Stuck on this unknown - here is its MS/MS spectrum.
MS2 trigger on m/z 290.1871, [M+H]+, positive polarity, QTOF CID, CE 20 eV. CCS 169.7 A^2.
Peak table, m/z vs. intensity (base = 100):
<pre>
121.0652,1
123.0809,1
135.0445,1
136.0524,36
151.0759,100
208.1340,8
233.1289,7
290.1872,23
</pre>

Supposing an [M+H]+ ion, M works out to 290.1871 - 1.0073 = 289.1798 Da.
10 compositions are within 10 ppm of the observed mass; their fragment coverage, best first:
C9H23N9S +0.4 ppm, 100%
C16H23N3O2 +2.8 ppm, 100%
C11H24ClN7 +5.7 ppm, 100%
Fragment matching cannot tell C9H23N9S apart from C16H23N3O2; the correct formula is C16H23N3O2 (+2.8 ppm, RDBE 7).
The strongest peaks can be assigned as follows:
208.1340 C12H18NO2+, loss of C4H6N2
151.0759 C9H11O2+, loss of C7H13N3
Structural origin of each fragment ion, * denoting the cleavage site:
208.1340 *CC(C)NCc1cccc(OC)c1OC
151.0759 *Cc1cccc(OC)c1OC
Best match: c1c(C)cnn1CC(C)NCc1cccc(OC)c1OC [C16H23N3O2]
